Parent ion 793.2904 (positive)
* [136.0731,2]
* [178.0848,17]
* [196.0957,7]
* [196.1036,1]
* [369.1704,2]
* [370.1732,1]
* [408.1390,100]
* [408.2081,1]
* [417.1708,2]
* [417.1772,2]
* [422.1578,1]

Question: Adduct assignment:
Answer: [2M+Na]+
Question: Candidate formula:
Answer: C19H22F3NO4
Question: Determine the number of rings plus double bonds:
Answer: 8
Question: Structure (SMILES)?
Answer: O=C(O)CCN(C(=O)C1CC1c1cccc(C(F)(F)F)c1)C1CCOCC1
Question: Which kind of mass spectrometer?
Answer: Bruker timsTOF Pro 2
Question: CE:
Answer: 60 eV
Question: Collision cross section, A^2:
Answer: 270.9
